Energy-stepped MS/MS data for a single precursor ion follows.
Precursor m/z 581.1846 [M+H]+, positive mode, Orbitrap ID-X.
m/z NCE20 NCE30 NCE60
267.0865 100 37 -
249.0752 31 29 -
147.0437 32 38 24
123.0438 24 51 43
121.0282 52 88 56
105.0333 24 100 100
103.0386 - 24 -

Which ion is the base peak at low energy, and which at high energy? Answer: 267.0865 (C13H15O6+) and 105.0333 (C7H5O+), respectively.
{"fragments": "267.0865 C13H15O6+; 249.0752 C13H13O5+; 147.0437 C9H7O2+; 123.0438 C7H7O2+; 121.0282 C7H5O2+; 105.0333 C7H5O+; 103.0386 C4H7O3+", "formula": "C27H32O14", "smiles": "C(=O)(OCc1cc(O)ccc1OC1OC(COC(=O)c2ccccc2)C(O)C(O)C1O)C1(O)C(O)CCC(O)C1O"}
